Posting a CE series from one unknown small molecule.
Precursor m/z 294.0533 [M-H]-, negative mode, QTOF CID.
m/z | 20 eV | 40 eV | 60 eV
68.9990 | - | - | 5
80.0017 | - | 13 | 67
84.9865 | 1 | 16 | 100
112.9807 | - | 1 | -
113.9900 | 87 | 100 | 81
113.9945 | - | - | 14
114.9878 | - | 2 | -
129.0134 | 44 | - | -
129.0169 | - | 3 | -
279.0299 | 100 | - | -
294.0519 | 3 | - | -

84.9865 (C2HN2S-) becomes the base peak at high energy, while 279.0299 (C9H8F3N3O2S-) holds that role at low energy.
Fragments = 279.0299 C9H8F3N3O2S-; 84.9865 C2HN2S-
Formula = C10H12F3N3O2S
Smiles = COc1cnc(NC(=O)NCC2CC2C(F)(F)F)s1
